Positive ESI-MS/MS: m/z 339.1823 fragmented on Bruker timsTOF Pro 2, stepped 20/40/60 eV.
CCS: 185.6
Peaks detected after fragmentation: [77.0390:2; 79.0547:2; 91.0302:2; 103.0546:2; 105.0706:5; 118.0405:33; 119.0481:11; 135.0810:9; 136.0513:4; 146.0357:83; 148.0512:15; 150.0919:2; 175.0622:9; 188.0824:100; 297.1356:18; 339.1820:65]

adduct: [M+H]+
neutral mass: 338.1743
precursor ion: C19H23N4O2+
fragments: 297.1356 C16H17N4O2+; 188.0824 C10H10N3O+; 148.0512 C7H6N3O+; 146.0357 C7H4N3O+; 118.0405 C6H4N3+
neutral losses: C3H6 (propene) to 297.1356
formula: C19H22N4O2
rdbe: 11
groups: amide, methoxy, benzene ring, pyridine, pyrazole
smiles: COc1ccccc1CCNC(=O)c1cnc2c(cnn2C(C)C)c1
